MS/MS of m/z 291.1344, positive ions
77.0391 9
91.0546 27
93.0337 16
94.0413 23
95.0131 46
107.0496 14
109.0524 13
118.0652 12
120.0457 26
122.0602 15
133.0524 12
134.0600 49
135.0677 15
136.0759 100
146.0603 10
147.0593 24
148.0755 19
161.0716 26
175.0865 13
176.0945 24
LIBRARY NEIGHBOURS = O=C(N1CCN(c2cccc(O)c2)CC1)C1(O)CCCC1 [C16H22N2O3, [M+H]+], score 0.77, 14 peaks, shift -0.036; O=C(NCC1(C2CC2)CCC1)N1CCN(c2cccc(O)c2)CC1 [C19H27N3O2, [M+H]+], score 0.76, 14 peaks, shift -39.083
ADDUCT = [M+H]+
FORMULA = C15H18N2O4
FRAGMENTS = 161.0716 C9H9N2O+; 136.0759 C8H10NO+; 134.0600 C8H8NO+; 120.0457 C7H6NO+; 95.0131 C5H3O2+
SMILES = c1(N2CCN(C(=O)C3(C(=O)O)CC3)CC2)cccc(O)c1
INSTRUMENT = Bruker timsTOF Pro 2
COLLISION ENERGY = 60 eV
CCS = 165.1
